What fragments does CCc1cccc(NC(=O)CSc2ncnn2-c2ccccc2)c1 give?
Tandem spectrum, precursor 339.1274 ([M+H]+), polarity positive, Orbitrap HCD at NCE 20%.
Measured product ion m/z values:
> 30 % at m/z 218.0384 [C10H8N3OS+].
5–30 % at m/z 339.1272 [C18H19N4OS+] 190.0436 [C9H8N3S+] 208.0540.
≤ 5 % at m/z 178.0435 [C8H8N3S+] 321.1171 [C18H17N4S+] 231.0575.
